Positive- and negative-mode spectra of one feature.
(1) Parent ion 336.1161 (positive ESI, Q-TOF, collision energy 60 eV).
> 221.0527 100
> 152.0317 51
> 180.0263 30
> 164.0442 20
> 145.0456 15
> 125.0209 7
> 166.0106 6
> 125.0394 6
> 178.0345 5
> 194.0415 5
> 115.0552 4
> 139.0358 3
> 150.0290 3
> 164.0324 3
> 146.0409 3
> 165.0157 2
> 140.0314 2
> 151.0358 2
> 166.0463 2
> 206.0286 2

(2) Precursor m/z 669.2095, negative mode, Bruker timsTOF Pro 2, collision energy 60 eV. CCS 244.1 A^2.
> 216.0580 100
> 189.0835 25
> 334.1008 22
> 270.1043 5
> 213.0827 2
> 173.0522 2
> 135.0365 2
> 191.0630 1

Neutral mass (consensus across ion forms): 335.1088 from 336.1161 as [M+H]+, 335.1084 from 669.2095 as [2M-H]-
Top-ranked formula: C16H15F2N3O3
Interpreted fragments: from the [M+H]+ precursor, 221.0527 C11H7F2N2O+, 178.0345 C9H4F2N2+, 164.0442 C7H6N3O2+
Report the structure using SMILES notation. N1(C(=O)c2cn(C)nc2-c2ccc(F)cc2F)CCC(C(=O)O)C1
